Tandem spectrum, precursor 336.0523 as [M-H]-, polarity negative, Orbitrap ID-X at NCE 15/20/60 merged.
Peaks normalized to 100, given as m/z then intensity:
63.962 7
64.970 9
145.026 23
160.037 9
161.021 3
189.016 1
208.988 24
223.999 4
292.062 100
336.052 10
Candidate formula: C13H14F3NO4S. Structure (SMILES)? C1CCN(S(=O)(=O)c2cccc(C(F)(F)F)c2)C1CC(=O)O.
